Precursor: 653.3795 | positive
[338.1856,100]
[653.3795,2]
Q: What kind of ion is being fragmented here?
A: [2M+Na]+
Q: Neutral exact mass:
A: 315.1947
Q: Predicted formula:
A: C18H25N3O2
Q: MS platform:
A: Bruker timsTOF Pro 2
Q: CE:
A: 20/40/60 eV combined
Q: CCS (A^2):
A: 253.7
